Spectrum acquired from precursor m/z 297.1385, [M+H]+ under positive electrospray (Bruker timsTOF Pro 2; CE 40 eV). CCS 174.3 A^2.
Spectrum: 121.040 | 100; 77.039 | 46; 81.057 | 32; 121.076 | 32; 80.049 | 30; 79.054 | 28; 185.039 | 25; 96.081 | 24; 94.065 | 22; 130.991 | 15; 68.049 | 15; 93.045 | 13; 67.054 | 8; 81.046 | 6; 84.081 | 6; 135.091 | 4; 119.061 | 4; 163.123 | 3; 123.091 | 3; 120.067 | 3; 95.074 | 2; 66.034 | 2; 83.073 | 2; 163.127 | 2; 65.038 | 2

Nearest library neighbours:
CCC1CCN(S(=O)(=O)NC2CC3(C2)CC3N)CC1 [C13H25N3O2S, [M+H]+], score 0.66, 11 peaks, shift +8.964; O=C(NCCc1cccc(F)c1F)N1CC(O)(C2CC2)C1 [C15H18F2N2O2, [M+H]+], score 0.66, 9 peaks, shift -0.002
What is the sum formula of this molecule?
C13H20N4O2S
Q: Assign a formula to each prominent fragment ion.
121.076 C7H9N2+; 81.057 C5H7N+; 80.049 C5H6N+; 79.054 C6H7+; 77.039 C6H5+
Key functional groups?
primary amine; sulfonamide; pyrazole
Structure, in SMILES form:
NC1CC12CC(NS(=O)(=O)c1cnn(C3CCC3)c1)C2
